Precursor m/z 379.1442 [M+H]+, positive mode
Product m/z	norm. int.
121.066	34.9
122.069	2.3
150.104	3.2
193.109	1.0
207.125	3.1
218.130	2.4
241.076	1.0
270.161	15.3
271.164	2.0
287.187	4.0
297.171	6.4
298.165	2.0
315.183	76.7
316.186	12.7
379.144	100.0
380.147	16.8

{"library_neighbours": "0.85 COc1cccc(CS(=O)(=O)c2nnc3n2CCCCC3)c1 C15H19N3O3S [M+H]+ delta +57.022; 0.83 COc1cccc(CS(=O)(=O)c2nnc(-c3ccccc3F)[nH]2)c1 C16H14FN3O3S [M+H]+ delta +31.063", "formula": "C17H22N4O4S", "fragments": "150.104 C8H12N3+, 121.066 C8H9O+", "smiles": "COc1cccc(CS(=O)(=O)NC2CCCN(c3ccnn3C)C2=O)c1", "instrument": "Bruker timsTOF Pro 2", "collision_energy": "20 eV", "ccs": "187.3"}
